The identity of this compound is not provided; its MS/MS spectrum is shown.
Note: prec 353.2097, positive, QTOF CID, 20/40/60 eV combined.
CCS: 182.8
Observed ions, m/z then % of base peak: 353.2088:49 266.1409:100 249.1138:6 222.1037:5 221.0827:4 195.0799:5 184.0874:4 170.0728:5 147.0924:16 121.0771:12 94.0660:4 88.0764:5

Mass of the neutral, [M+H]+ basis: 353.2097 - 1.0073 = 352.2024 Da
36 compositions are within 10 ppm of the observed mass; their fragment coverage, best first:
C19H24N6O +3.6 ppm, 100%
C18H28N2O5 +7.4 ppm, 89%
C17H29N4O2P -1.1 ppm, 86%
C18H29ClN4O -1.6 ppm, 83%
Formula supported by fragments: C19H24N6O, +3.6 ppm, RDBE 11.
Peak-by-peak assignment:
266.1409 C15H16N5+, loss of morpholine (C4H9NO)
249.1138 C15H13N4+, loss of C4H12N2O
222.1037 C14H12N3+, loss of C5H13N3O
221.0827 C13H9N4+, loss of C6H16N2O
184.0874 C11H10N3+, loss of C8H15N3O
170.0728 C10H8N3+, loss of C9H17N3O
147.0924 C9H11N2+, loss of C10H14N4O
121.0771 C7H9N2+, loss of C12H16N4O
88.0764 C4H10NO+, loss of C15H15N5
Rough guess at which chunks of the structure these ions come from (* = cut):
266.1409 *Cc1cn[nH]c1C1CCCN(c2cccnc2C#N)C1
184.0874 *C1CCCN(c2cccnc2C#N)C1
170.0728 *CCCN(C*)c1cccnc1C#N
88.0764 *N1CCOCC1
Spectrum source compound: N#Cc1ncccc1N1CCCC(c2[nH]ncc2CN2CCOCC2)C1, C19H24N6O.
